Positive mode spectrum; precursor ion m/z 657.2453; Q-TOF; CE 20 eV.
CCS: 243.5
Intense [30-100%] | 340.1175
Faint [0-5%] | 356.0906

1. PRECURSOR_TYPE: [2M+Na]+
2. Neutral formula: C18H15N5O
3. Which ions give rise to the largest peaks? 340.1175 C18H15N5NaO+
